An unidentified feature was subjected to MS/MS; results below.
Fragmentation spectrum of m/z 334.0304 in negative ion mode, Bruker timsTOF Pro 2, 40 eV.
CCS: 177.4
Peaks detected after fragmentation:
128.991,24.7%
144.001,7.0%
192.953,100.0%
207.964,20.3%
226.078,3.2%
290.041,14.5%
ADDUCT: [M-H]-
FORMULA: C13H15ClFNO4S
SMILES: CCC1C(C(=O)O)CCN1S(=O)(=O)c1cc(F)cc(Cl)c1
